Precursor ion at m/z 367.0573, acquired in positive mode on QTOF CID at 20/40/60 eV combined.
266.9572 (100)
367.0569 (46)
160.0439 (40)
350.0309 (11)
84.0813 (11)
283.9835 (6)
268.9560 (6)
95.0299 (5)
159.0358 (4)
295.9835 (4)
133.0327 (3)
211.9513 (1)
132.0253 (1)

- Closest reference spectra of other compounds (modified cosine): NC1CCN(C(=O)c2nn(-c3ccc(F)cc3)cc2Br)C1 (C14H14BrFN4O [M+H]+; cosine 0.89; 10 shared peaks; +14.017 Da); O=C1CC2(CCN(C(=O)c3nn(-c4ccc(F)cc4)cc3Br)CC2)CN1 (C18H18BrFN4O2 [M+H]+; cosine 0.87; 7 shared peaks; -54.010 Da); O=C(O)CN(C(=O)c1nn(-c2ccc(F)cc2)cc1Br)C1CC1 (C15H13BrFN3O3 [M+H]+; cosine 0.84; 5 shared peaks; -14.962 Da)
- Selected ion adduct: [M+H]+
- Empirical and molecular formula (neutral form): C15H16BrFN4O
- What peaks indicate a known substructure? 84.0813 = tetrahydropyridinium (piperidine type)
- Propose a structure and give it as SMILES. NC1CCN(C(=O)c2nn(-c3ccc(F)cc3)cc2Br)CC1
